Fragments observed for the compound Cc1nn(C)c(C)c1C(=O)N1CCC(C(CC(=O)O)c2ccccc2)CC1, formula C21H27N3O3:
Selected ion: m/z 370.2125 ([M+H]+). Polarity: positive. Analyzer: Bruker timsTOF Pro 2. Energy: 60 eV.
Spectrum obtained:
LESS ABUNDANT, 5 to 30%: 77.0392 [C6H5+] / 107.0499 [C7H7O+] / 115.0545 [C9H7+] / 128.0630 [C10H8+] / 129.0706 [C10H9+] / 142.0786 [C11H10+] | ABUNDANT, over 30%: 79.0546 [C6H7+] / 137.0719 [C7H9N2O+]
CCS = 194.4
